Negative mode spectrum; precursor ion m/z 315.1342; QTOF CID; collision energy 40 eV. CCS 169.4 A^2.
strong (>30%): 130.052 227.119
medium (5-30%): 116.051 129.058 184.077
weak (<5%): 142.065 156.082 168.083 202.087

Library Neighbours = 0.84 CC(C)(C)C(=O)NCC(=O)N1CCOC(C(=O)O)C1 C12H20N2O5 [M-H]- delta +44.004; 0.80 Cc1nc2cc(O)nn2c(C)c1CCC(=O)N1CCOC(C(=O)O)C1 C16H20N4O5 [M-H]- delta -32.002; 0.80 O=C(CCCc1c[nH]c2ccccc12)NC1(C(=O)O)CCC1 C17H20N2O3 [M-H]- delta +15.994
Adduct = [M-H]-
Candidate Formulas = C15H22F2N2OS (-1.9 ppm), C17H20N2O4 (-2.6 ppm), C10H17F5N6 (-6.4 ppm), C20H19F3 (-7.6 ppm), C14H27ClF2OS (-7.7 ppm); 44 CHNOPSFCl formulas within 10 ppm
Formula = C17H20N2O4
Smiles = O=C(O)C1CN(C(=O)CCCc2c[nH]c3ccccc23)CCO1
